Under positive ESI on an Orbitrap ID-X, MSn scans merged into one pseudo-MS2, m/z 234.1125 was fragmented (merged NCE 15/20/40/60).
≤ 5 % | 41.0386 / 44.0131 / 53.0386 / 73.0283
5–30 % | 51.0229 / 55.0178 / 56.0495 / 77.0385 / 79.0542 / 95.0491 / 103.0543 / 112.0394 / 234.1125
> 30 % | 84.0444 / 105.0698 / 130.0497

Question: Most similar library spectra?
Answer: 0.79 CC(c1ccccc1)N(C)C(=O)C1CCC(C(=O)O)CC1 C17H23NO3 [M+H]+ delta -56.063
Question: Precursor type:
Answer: [M+H]+
Question: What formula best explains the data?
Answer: C13H15NO3
Question: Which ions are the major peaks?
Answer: 130.0497 C5H8NO3+; 105.0698 C8H9+; 84.0444 C4H6NO+
Question: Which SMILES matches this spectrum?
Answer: CC(c1ccccc1)N1CC(C(=O)O)CC1=O
